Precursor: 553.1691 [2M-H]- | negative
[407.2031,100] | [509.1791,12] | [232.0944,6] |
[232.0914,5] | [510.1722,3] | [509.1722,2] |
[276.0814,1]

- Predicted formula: C13H15N3O2S
- Parent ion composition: C26H29N6O4S2-
- Output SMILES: C(C)(C)(C)n1cc(C=Cc2ncc(C(=O)O)s2)cn1
- Instrument: Bruker timsTOF Pro 2
- Collision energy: 40 eV
- CCS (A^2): 242.2
